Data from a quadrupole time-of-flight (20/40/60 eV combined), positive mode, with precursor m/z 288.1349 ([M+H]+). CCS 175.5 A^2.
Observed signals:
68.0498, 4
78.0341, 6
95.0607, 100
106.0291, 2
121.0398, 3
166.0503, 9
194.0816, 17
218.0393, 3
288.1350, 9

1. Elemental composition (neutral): C15H17N3O3
2. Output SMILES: CCOC(=O)c1c(C)[nH]c(C(=O)Nc2cccnc2)c1C
